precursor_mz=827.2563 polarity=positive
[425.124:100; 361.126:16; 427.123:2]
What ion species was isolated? [2M+Na]+
Which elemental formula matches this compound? C17H21F3N4O2S
Calc. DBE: 8
Instrument: Bruker timsTOF Pro 2
Energy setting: 40 eV
CCS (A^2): 277.4
